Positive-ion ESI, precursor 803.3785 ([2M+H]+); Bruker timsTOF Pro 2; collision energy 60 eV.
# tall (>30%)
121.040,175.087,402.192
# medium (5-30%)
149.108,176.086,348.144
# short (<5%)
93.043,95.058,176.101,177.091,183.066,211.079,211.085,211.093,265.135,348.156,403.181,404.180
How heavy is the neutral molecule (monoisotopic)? 401.1852. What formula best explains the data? C23H23N5O2. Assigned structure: O=C(NCc1cccc(NC(=O)c2ccncc2)c1)c1ccc(NCC2CC2)nc1.
